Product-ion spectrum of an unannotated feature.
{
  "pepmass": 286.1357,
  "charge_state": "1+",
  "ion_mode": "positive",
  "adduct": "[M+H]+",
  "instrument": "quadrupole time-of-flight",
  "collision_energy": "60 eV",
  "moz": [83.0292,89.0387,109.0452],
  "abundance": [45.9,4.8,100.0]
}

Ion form [M+H]+; neutral M computed as 286.1357 - 1.0073 = 285.1284.
Formula: C16H16FN3O, +2.4 ppm, RDBE 10 (one of 21 candidates at 10 ppm).
Major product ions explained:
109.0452 C7H6F+, loss of C9H11N3O; fluorobenzyl
89.0387 C7H5+, loss of C9H12FN3O
Answer: C16H16FN3O, C(C=C)NC(=O)c1ccc(NCc2cccc(F)c2)nc1
